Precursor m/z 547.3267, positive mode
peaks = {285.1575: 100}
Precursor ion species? [2M+Na]+
So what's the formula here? C15H22N2O2
Fragment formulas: 285.1575 C15H22N2NaO2+
MS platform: Bruker timsTOF Pro 2
Energy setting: 20 eV
Collision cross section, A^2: 248.2
